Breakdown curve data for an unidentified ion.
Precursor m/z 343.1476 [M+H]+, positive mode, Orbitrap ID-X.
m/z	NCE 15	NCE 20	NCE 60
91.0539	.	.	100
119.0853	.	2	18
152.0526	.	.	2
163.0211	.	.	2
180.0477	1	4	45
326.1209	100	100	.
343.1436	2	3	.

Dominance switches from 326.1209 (C19H20NO2S+) to 91.0539 (C7H7+) across the collision energy range.
Key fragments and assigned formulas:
326.1209 C19H20NO2S+, 180.0477 C9H10NOS+, 119.0853 C9H11+, 91.0539 C7H7+
Composition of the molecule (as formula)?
C19H22N2O2S
Q: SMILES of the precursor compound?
CCC(C(=O)Nc1sc2c(c1C(N)=O)CCCC2)c1ccccc1
